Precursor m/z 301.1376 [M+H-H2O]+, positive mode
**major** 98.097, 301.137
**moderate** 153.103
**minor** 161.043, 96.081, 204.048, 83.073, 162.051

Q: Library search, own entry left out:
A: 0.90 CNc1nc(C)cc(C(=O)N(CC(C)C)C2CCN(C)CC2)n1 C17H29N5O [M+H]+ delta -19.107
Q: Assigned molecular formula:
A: C17H22N2O2S
Q: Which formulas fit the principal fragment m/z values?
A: 161.043 C10H9S+; 153.103 C8H13N2O+; 98.097 C6H12N+
Q: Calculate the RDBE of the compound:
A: 8
Q: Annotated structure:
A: CN(CC(O)C1CC1)C(=O)NCCc1csc2ccccc12
Q: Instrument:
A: Bruker timsTOF Pro 2
Q: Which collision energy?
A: 20 eV
Q: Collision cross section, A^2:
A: 165.2
